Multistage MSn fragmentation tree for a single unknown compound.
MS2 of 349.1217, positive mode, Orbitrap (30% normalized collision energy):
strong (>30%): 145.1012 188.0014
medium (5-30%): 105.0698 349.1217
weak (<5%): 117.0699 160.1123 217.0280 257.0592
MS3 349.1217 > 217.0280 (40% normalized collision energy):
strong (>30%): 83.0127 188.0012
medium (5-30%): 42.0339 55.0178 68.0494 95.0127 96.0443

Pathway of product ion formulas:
C17H21N2O4S+ -(C10H12)-> C7H9N2O4S+
- So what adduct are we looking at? [M+H]+
- Formula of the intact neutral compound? C17H20N2O4S
- Structure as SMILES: CNS(=O)(=O)c1cc(C(=O)N2CCC(c3ccccc3C)C2)co1
